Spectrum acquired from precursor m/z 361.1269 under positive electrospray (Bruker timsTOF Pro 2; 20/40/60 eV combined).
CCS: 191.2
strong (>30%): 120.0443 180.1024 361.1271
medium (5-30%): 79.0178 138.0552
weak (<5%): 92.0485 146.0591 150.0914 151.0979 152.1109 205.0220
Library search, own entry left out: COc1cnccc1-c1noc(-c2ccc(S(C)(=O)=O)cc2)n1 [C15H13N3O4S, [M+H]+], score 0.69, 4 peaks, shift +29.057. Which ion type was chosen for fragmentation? [M+Na]+. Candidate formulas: C18H18N4O3 (-0.6 ppm), C15H25ClF2N2S (-5.4 ppm), C14H14N10O (+7.3 ppm), C14H22N6S2 (+8.7 ppm); 55 CHNOPSFCl formulas within 10 ppm. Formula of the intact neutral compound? C18H18N4O3. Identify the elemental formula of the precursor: C18H18N4NaO3+. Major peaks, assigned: 180.1024 C10H14NO2+, 138.0552 C7H8NO2+, 120.0443 C7H6NO+, 79.0178 C5H3O+. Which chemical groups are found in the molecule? amide, benzene ring, pyridine. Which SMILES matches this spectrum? CC(C)C(NC(=O)c1ccc2c(c1)OCO2)c1nnc2ccccn12.
